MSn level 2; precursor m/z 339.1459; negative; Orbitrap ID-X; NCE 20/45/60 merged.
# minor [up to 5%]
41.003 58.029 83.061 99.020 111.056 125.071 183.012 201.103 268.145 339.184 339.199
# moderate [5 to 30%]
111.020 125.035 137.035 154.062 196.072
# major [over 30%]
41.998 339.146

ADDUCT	[M-H]-
CANDIDATE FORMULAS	C18H20N4O3 (-1.1 ppm), C12H21N8O2P (+2.0 ppm), C13H20F4N4O2 (+2.8 ppm), C18H23ClF2N2 (+4.1 ppm); 26 CHNOPSFCl formulas within 5 ppm
FORMULA	C18H20N4O3
FRAGMENTS	196.072 C8H10N3O3-; 111.020 C4H3N2O2-; 41.998 CNO-
SMILES	Cc1ccc2[nH]cc(CCC(=O)N3CCN4C(=O)NC(=O)C4C3)c2c1
